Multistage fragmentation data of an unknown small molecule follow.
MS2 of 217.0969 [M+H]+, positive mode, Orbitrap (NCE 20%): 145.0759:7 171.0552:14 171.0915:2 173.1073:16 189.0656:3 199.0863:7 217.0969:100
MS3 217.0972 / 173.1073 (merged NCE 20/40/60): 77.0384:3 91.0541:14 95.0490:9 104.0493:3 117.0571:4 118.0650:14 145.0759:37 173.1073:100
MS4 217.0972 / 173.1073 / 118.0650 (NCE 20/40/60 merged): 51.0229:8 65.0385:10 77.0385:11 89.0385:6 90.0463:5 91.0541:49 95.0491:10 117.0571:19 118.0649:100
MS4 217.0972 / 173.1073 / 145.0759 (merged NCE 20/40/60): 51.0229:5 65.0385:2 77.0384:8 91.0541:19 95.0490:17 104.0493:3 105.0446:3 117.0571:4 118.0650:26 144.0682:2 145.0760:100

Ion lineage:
C12H13N2O2+, minus CO2 gives C11H13N2+, minus C3H5N gives C8H8N+
C12H13N2O2+, minus CO2 gives C11H13N2+, minus C2H4 gives C9H9N2+
formula	C12H12N2O2
smiles	CCn1ncc(C(=O)O)c1-c1ccccc1
